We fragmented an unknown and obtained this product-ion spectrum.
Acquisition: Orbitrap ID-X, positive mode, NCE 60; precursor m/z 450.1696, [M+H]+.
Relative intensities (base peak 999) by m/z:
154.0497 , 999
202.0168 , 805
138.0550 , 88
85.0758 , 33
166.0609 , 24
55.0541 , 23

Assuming [M+H]+, what neutral mass results? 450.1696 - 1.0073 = 449.1623 Da.
A 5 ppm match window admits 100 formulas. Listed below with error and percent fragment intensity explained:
C19H21F2N7O4 0.0 ppm, 100%
C21H27N3O6S +0.6 ppm, 100%
C14H27N9O4S2 -0.9 ppm, 100%
C24H24ClN5O2 +1.0 ppm, 100%
C23H24N5O3P +1.4 ppm, 100%
Fragment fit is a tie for C21H27N3O6S and C19H21F2N7O4. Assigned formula C21H27N3O6S (+0.6 ppm, RDBE 10).
How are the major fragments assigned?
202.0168 C7H8NO4S+, loss of C14H20N2O2
138.0550 C7H8NO2+, loss of C14H20N2O4S
Here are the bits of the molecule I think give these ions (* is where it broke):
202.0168 *S(=O)(=O)c1cc(C(=O)OC)n(C)c1
138.0550 *c1cc(C(=O)OC)n(C)c1
Everything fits METHYL 4-({2-[(4-ETHOXYPHENYL)(METHYL)CARBAMOYL]PYRROLIDIN-1-YL}SULFONYL)-1-METHYL-1H-PYRROLE-2-CARBOXYLATE, C21H27N3O6S, SMILES CCOc1ccc(N(C)C(=O)C2CCCN2S(=O)(=O)c2cc(C(=O)OC)n(C)c2)cc1.
